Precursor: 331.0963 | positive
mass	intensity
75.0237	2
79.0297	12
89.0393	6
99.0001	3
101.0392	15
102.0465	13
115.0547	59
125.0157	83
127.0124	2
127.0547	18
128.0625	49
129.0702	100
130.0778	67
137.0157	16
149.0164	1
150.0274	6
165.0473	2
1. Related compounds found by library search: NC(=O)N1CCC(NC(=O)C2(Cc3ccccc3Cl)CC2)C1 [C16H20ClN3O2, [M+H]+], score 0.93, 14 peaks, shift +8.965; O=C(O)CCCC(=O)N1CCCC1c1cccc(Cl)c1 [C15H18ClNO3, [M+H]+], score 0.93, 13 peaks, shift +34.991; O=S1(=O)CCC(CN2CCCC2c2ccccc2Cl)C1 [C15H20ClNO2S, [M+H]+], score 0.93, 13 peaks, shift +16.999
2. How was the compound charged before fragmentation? [M+H]+
3. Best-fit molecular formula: C16H15ClN4O2
4. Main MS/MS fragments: 130.0778 C10H10+; 129.0702 C10H9+; 128.0625 C10H8+; 125.0157 C7H6Cl+; 115.0547 C9H7+
5. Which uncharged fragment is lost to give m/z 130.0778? C6H6ClN4O2
6. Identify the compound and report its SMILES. NC(=O)c1nccnc1C(=O)NCC1(c2ccccc2Cl)CC1
7. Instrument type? Bruker timsTOF Pro 2
8. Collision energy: 60 eV
9. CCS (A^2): 171.6
